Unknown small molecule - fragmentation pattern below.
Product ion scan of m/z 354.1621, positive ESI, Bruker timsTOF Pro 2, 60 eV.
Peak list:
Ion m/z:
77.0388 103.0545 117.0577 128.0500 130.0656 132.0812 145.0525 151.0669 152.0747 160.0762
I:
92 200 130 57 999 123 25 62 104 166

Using [M+H]+, the arithmetic 354.1621 - 1.0073 gives 353.1548 Da for M.
Accurate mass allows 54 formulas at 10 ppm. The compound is C20H20FN3O2 (+2.5 ppm, 12 rings plus double bonds).
How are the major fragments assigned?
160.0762 C10H10NO+, loss of C10H11FN2O
152.0747 C8H9FN2+, loss of C12H12NO2
132.0812 C9H10N+, loss of C11H11FN2O2
130.0656 C9H8N+, loss of C11H13FN2O2; indolylmethyl (quinolinium)
117.0577 C8H7N+, loss of C12H14FN2O2
103.0545 C8H7+, loss of C12H14FN3O2
77.0388 C6H5+, loss of C14H16FN3O2; phenyl
Rough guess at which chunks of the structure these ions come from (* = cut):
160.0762 *Cc1c[nH]c2cccc(OC)c12
152.0747 *N1CCN(*)c2cc(F)ccc21
130.0656 *Cc1c[nH]c2cccc(*)c12
117.0577 *c1cccc2[nH]cc(*)c12
Everything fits COc1cccc2[nH]cc(CC(=O)N3CCN(C)c4ccc(F)cc43)c12, a C20H20FN3O2 molecule.
